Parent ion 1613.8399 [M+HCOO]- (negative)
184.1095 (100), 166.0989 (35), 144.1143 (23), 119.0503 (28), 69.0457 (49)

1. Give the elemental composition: C80H113ClN18O13
2. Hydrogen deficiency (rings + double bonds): 33
3. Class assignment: Organic Polymers / Polypeptides
4. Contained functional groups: amide; phenol; alcohol; guanidine; benzene ring; pyridine; pyrrolidine
5. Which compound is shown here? Ganirelix
6. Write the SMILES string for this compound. CCNC(=NCCCCC(NC(=O)C(Cc1ccc(O)cc1)NC(=O)C(CO)NC(=O)C(Cc1cccnc1)NC(=O)C(Cc1ccc(Cl)cc1)NC(=O)C(Cc1ccc2ccccc2c1)NC(C)=O)C(=O)NC(CC(C)C)C(=O)NC(CCCCN=C(NCC)NCC)C(=O)N1CCCC1C(=O)NC(C)C(N)=O)NCC
7. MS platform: Orbitrap ID-X
8. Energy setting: 60% (normalized)
